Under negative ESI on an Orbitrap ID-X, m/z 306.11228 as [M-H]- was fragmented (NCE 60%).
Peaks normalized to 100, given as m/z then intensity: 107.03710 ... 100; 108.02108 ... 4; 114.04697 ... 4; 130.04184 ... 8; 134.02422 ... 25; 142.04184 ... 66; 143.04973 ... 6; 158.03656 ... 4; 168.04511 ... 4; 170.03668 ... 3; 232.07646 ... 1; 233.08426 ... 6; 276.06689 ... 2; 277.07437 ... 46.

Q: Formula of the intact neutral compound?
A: C19H17NO3
Q: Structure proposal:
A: CCOc1ccc(NC(=O)c2cc3ccccc3cc2O)cc1
